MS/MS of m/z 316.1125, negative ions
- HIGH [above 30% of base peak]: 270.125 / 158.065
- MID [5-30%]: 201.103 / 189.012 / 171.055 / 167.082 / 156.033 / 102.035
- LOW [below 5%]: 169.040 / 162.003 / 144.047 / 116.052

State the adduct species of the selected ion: [M-H]-. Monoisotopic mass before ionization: 317.1198. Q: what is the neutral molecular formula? C16H19N3O2S. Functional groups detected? amide, nitrile, thioether, benzene ring. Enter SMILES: CC(C)CNC(=O)C1CSCN1C(=O)c1cccc(C#N)c1. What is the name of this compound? 3-(3-cyanobenzoyl)-N-(2-methylpropyl)-1,3-thiazolidine-4-carboxamide. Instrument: Bruker timsTOF Pro 2. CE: stepped 20/40/60 eV. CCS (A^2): 175.3.
